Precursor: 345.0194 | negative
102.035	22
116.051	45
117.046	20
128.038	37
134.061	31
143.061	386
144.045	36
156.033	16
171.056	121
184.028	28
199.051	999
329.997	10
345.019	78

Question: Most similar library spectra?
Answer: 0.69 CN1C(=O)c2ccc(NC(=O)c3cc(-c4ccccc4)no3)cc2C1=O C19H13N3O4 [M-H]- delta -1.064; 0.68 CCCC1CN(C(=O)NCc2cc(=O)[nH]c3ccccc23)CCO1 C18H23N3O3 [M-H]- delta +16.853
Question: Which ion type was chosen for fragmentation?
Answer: [M-H]-
Question: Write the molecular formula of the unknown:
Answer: C17H12Cl2N2O2
Question: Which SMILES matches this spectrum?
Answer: c1cc(Cl)c(Cl)cc1C(=O)COc1nc2ccccc2nc1C
Question: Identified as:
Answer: 1-(3,4-dichlorophenyl)-2-[(3-methyl-2-quinoxalinyl)oxy]ethanone
Question: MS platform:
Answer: Orbitrap ID-X, MSn scans merged into one pseudo-MS2
Question: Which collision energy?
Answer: merged NCE 20/30/40/60
